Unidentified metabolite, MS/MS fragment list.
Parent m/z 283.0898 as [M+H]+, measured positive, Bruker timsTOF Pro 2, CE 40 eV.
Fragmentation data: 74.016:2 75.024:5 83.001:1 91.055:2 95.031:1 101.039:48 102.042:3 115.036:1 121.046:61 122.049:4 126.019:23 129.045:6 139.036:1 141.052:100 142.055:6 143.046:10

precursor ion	C13H13F2N2O3+
fragments	143.046 C5H7N2O3+, 141.052 C8H7F2+, 126.019 C5H4NO3+
formula	C13H12F2N2O3
smiles	COc1cc(C(=O)NC(C)c2c(F)cccc2F)on1
name	N-[1-(2,6-difluorophenyl)ethyl]-3-methoxy-1,2-oxazole-5-carboxamide
